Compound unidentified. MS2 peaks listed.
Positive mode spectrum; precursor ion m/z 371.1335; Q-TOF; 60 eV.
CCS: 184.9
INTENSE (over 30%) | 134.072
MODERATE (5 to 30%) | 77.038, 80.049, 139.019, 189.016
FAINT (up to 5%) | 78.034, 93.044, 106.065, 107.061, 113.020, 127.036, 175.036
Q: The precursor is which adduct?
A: [M+H]+
Q: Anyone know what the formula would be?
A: C16H17F3N4O3
Q: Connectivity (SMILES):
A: COCc1nc2n(n1)CC(NC(=O)c1cc(OC(F)F)ccc1F)CC2
